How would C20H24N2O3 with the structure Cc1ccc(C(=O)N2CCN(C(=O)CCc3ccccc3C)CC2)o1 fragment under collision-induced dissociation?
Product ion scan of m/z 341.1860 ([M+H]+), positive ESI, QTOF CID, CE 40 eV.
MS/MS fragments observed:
dominant [30-100%]: m/z 109.029 [C6H5O2+]
intermediate [5-30%]: m/z 105.071 [C8H9+]; 119.086 [C9H11+]; 152.072 [C8H10NO2+]; 195.113 [C10H15N2O2+]
minor [0-5%]: m/z 91.056 [C7H7+]; 113.072 [C5H9N2O+]; 178.087 [C10H12NO2+]
CCS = 179.3
